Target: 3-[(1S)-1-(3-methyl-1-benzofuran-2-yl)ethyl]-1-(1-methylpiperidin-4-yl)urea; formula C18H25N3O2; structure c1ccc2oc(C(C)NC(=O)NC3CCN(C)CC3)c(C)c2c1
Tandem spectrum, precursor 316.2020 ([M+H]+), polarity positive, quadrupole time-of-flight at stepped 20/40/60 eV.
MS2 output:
mz 159.0811 intensity 999
mz 141.1029 intensity 451
mz 316.2026 intensity 365
mz 115.1234 intensity 266
mz 98.0967 intensity 253
mz 91.0543 intensity 147
mz 131.0496 intensity 124
mz 144.0573 intensity 93
mz 131.0861 intensity 90
mz 116.0618 intensity 54
mz 115.0545 intensity 49
mz 141.0703 intensity 34
mz 129.0702 intensity 31
mz 70.0652 intensity 30
mz 158.1295 intensity 28
mz 117.0694 intensity 21
Collision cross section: 176.3
